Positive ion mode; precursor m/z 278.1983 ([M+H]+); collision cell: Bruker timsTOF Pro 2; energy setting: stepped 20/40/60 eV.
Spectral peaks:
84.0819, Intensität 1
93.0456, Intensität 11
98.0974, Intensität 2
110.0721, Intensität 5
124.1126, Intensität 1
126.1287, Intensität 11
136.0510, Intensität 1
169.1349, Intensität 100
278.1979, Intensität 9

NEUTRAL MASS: 277.1903
FRAGMENTS: 169.1349 C9H17N2O+, 126.1287 C8H16N+, 110.0721 C5H8N3+, 93.0456 C5H5N2+
FORMULA: C14H23N5O
RDBE: 6
GROUPS: tertiary amine, urea, piperidine
SMILES: C(=O)(NCc1cnccn1)NCC1CCN(CC)CC1
